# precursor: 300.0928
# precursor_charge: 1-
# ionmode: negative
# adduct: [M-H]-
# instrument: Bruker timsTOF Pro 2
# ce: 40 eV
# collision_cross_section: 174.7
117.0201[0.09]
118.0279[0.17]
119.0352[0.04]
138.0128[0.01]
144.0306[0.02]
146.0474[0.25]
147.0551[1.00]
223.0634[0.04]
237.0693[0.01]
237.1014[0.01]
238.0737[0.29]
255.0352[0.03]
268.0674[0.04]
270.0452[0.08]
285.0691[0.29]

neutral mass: 301.0997
formula: C14H15N5OS
groups: aniline nitrogen, benzene ring, imidazole, pyrimidine
smiles: CN(Cc1ccc(S(C)=O)cc1)c1ncnc2nc[nH]c12
name: N-[(4-methanesulfinylphenyl)methyl]-N-methyl-7H-purin-6-amine
